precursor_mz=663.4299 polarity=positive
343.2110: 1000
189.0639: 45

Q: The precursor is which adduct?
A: [2M+Na]+
Q: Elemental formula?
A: C17H28N4O2
Q: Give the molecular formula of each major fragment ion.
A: 343.2110 C17H28N4NaO2+, 189.0639 C8H10N2NaO2+
Q: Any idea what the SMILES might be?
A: Cc1nc(CCNC(=O)N2CCC3(CCCN(C)C3)C2)c(C)o1
Q: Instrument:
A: Bruker timsTOF Pro 2
Q: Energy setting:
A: 60 eV
Q: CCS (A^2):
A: 263.5
